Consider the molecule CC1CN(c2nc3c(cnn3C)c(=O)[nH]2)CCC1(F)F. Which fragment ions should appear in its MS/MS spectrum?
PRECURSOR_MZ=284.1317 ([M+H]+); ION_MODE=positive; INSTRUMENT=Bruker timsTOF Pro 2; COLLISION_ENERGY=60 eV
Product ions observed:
strong (>30%): 124.052 149.047 [C6H5N4O+] 178.073 [C7H8N5O+]
medium (5-30%): 81.045 94.041 107.025 108.056 109.028 134.078 [C6H10F2N+] 135.031 [C5H3N4O+] 135.067 148.094
CCS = 164.9
